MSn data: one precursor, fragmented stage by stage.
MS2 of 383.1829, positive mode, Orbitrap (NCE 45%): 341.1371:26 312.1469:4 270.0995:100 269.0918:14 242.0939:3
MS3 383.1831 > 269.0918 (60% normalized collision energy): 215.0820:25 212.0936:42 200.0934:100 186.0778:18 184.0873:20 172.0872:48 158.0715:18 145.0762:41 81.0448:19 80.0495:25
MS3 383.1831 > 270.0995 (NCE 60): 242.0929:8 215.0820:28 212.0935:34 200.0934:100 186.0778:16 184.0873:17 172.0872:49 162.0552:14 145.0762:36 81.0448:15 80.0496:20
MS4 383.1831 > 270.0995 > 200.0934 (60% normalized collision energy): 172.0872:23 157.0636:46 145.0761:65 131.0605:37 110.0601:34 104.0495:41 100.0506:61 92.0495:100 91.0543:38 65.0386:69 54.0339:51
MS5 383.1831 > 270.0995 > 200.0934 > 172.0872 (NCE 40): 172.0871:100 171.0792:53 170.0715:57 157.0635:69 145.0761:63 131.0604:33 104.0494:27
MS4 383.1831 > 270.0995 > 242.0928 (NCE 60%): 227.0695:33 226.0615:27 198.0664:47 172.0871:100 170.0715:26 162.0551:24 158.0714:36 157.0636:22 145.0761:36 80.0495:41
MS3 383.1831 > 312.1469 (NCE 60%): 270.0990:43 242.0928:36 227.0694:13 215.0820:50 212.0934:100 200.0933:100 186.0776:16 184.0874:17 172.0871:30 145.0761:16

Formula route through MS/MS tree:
C19H23N6O3+ -(C6H11NO)-> C13H12N5O2+ -(C3H2O2)-> C10H10N5+ -(N2)-> C10H10N3+
C19H23N6O3+ -(C6H11NO)-> C13H12N5O2+ -(N2)-> C13H12N3O2+
C19H23N6O3+ -(C3H5NO)-> C16H18N5O2+
{"adduct": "[M+H]+", "formula": "C19H22N6O3", "class": "Benzenoids > Phenol ethers", "smiles": "CC(Oc1ccc2c(c1)OCCn1cc(-c3ncnn3C(C)C)nc1-2)C(N)=O"}
